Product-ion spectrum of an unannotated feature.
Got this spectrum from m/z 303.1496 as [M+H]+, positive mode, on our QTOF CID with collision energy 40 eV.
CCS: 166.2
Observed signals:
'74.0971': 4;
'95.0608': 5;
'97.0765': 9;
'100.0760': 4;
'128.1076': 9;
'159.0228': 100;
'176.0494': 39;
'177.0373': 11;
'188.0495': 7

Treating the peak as [M+H]+ leaves a neutral of 303.1496 - 1.0073 = 302.1423 Da.
33 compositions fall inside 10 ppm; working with C12H22N4O3S (+3.5 ppm; RDBE 4).
Can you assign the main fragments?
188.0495 C6H10N3O2S+, loss of C6H13NO
176.0494 C5H10N3O2S+, loss of C7H13NO
159.0228 C5H7N2O2S+, loss of C7H16N2O
128.1076 C7H14NO+, loss of C5H9N3O2S
97.0765 C5H9N2+, loss of C7H14N2O3S
Substructures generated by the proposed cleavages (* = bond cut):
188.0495 *CNS(=O)(=O)c1cn(C)c(C)n1
176.0494 *NS(=O)(=O)c1cn(C)c(C)n1
159.0228 *S(=O)(=O)c1cn(C)c(C)n1
128.1076 *CCC(=O)N(CC)CC
We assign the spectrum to 3-(1,2-dimethyl-1H-imidazole-4-sulfonamido)-N,N-diethylpropanamide, formula C12H22N4O3S, SMILES O=C(CCNS(=O)(=O)c1cn(C)c(C)n1)N(CC)CC.
